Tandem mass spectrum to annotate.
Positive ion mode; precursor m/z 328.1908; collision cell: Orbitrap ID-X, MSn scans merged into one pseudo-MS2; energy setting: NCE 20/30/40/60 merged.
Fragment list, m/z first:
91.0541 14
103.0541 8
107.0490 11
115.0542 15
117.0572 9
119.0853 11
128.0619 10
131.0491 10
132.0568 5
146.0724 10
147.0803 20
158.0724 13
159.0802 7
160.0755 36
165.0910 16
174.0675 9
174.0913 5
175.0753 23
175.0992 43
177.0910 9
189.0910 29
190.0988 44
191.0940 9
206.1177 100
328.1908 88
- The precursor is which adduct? [M+H]+
- Exact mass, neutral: 327.1834
- Formula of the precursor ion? C20H26NO3+
- Which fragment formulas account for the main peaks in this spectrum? 206.1177 C12H16NO2+, 190.0988 C12H14O2+, 189.0910 C12H13O2+, 175.0992 C11H13NO+, 160.0755 C10H10NO+
- Annotation, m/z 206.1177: C12H16NO2+
- The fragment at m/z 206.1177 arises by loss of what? C8H10O
- Informative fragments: 107.0490 = hydroxybenzyl; 91.0541 = benzyl/tropylium
- Predicted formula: C20H25NO3
- how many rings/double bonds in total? 9
- Groups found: methoxy, secondary amine, benzene ring
- Structure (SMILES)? CCc1ccc(OCC2NCCc3cc(OC)c(OC)cc32)cc1
